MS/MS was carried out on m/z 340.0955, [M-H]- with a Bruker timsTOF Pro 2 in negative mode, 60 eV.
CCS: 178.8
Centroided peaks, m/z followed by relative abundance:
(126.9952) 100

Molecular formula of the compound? C16H20ClNO5. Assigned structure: O=C(O)CC1CN(C(=O)CCCOc2ccccc2Cl)CCO1. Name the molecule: 2-{4-[4-(2-chlorophenoxy)butanoyl]morpholin-2-yl}acetic acid.
